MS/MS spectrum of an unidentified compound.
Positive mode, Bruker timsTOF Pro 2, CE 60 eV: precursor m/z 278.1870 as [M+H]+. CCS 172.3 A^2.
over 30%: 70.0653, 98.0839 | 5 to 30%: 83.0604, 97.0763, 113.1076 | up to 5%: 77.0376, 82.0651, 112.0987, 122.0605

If [M+H]+ is correct, the neutral compound is 278.1870 - 1.0073 = 277.1797 Da.
Of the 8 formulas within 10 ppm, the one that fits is C15H23N3O2 (+2.5 ppm, RDBE 6).
Fragment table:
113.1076 C6H13N2+, loss of C9H11NO2
98.0839 C5H10N2+, loss of C10H14NO2
97.0763 C5H9N2+, loss of C10H15NO2
83.0604 C4H7N2+, loss of C11H17NO2
82.0651 C5H8N+, loss of C10H16N2O2
70.0653 C4H8N+, loss of C11H16N2O2
Substructure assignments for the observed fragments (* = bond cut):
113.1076 *CN1CCN(C)CC1
98.0839 *N1CCN(C)CC1
97.0763 *N1CCN(C)CC1
83.0604 *N1CCN(*)CC1
Spectrum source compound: CCOc1ccc(NC(=O)CN2CCN(C)CC2)cc1, C15H23N3O2.
